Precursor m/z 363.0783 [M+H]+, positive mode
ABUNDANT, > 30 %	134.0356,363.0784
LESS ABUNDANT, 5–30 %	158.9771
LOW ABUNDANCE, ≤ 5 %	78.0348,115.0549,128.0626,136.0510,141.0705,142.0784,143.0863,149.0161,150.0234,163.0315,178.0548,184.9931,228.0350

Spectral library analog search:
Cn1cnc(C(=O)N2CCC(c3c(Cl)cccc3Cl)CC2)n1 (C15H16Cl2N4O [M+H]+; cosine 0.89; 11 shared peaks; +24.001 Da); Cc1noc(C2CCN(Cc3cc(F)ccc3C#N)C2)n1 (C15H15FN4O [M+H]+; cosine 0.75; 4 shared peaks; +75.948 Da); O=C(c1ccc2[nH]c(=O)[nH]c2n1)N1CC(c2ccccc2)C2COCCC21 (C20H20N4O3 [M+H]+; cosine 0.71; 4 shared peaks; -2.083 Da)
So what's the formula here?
C17H16Cl2N4O
Major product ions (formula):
158.9771 C7H5Cl2+; 143.0863 C11H11+; 134.0356 C6H4N3O+
Putative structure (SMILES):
Cn1ncc(C(=O)N2CCC(c3c(Cl)cccc3Cl)CC2)c1C#N
What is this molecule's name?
4-[4-(2,6-dichlorophenyl)piperidine-1-carbonyl]-1-methyl-1H-pyrazole-5-carbonitrile
Instrument:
Bruker timsTOF Pro 2
CE:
20/40/60 eV combined
CCS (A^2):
184.3
